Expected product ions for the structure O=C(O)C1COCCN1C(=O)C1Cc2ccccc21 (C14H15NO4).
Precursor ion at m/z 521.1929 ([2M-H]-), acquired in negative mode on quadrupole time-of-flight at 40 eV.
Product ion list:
above 30% of base peak: 147.0447,260.0925,216.1039. 5-30%: 103.0550,130.0493. below 5%: 171.0723.
Ion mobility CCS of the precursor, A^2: 223.5
